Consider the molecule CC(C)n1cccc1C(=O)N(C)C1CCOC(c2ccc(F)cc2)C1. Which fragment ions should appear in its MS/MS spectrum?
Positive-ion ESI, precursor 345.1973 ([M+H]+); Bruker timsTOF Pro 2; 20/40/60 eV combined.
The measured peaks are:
over 30% at m/z 94.0292 135.0608 136.0757.
5 to 30% at m/z 70.0657 109.0453 115.0548 133.0452 146.0530 161.0765 166.1230 167.1216 193.1339.
